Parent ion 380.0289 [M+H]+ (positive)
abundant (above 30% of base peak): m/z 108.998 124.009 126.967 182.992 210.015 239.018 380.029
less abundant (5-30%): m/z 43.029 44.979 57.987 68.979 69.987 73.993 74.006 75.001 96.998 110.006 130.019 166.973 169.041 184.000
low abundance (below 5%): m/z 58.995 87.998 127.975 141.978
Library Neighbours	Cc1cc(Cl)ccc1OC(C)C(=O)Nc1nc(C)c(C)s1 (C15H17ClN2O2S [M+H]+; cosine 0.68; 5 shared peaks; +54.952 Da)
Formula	C16H14ClN3O2S2
Groups	amide; benzene ring; thiophene; aryl chloride
Smiles	Cc1cc(Cl)ccc1OC(C)C(=O)Nc1nnc(-c2cccs2)s1
Instrument	Orbitrap ID-X, MSn scans merged into one pseudo-MS2
Collision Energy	NCE 20/30/40/60 merged
